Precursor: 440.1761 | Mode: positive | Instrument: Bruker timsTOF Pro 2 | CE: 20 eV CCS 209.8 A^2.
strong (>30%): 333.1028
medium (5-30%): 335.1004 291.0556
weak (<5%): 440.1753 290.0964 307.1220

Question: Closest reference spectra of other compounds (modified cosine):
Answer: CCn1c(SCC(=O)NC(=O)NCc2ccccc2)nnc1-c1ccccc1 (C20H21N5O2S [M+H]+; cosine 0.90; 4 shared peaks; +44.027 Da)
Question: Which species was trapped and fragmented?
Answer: [M+H]+
Question: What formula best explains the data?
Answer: C22H25N5O3S
Question: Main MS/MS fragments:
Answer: 333.1028 C15H17N4O3S+
Question: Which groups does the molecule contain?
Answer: amide, imide, methoxy, urea, thioether, benzene ring
Question: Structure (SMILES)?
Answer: COc1ccc(-c2nnc(SCC(=O)NC(=O)NCc3ccccc3)n2C(C)C)cc1
Question: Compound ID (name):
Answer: 1-benzyl-3-(2-{[5-(4-methoxyphenyl)-4-(propan-2-yl)-4H-1,2,4-triazol-3-yl]sulfanyl}acetyl)urea
